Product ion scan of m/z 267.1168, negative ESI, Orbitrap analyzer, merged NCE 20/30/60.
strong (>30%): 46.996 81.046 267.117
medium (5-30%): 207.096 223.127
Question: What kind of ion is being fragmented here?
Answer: [M-H]-
Question: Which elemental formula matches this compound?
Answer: C13H20N2O2S
Question: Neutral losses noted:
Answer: CO2 (carbon dioxide) to 223.127
Question: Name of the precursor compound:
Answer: 1-(4-methyl-1H-pyrazol-1-yl)-4-[(methylsulfanyl)methyl]cyclohexane-1-carboxylic acid
Question: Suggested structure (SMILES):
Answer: c1c(C)cnn1C1(C(=O)O)CCC(CSC)CC1
